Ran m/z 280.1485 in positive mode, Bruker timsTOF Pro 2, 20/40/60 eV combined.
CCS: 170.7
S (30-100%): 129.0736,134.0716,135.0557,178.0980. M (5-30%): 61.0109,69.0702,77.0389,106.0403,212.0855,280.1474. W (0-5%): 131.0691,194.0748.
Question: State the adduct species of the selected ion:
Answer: [M+H]+
Question: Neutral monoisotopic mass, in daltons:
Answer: 279.1405
Question: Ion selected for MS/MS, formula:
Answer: C14H22N3OS+
Question: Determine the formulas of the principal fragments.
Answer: 178.0980 C9H12N3O+, 134.0716 C7H8N3+, 129.0736 C7H13S+
Question: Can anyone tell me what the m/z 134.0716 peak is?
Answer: C7H8N3+
Question: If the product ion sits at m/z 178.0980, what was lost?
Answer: C5H10S
Question: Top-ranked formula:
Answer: C14H21N3OS
Question: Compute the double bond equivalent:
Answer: 6
Question: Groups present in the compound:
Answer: amide; thioether; pyrazole
Question: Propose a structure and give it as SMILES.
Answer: C1CCC(SCCNC(=O)c2cc(C3CC3)[nH]n2)C1
